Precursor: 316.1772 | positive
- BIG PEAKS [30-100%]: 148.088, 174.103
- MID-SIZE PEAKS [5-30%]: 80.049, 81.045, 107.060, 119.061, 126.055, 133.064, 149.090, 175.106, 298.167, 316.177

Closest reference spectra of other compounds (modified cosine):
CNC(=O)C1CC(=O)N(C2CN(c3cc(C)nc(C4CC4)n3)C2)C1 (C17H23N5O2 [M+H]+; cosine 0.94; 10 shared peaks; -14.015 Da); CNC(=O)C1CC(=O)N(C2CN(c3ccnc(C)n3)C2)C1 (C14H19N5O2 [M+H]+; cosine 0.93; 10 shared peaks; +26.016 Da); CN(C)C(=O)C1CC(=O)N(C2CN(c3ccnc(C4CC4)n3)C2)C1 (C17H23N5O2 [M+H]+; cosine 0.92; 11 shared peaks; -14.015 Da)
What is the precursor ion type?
[M+H]+
MolecularFormula:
C16H21N5O2
Name:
1-[1-(2-cyclopropylpyrimidin-4-yl)azetidin-3-yl]-N-methyl-5-oxopyrrolidine-3-carboxamide
Report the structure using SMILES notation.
CNC(=O)C1CC(=O)N(C2CN(c3ccnc(C4CC4)n3)C2)C1
Instrument:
Bruker timsTOF Pro 2
Which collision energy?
40 eV
CCS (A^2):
178.7
